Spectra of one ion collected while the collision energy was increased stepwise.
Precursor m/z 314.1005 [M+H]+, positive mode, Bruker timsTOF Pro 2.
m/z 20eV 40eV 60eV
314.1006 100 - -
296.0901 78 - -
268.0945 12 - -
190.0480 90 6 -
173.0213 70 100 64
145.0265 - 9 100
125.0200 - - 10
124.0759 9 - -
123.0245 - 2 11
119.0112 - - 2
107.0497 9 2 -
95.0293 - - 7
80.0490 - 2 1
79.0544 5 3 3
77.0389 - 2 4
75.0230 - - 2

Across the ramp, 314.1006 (C15H15F3NO3+) is the base peak at the low end and 145.0265 (C7H4F3+) at the high end.
{"fragments": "296.0901 C15H13F3NO2+, 268.0945 C14H13F3NO+, 190.0480 C8H7F3NO+, 173.0213 C8H4F3O+, 145.0265 C7H4F3+, 123.0245 C7H4FO+", "formula": "C15H14F3NO3", "smiles": "O=C(O)C1CC2CCC1N2C(=O)c1ccc(C(F)F)cc1F"}
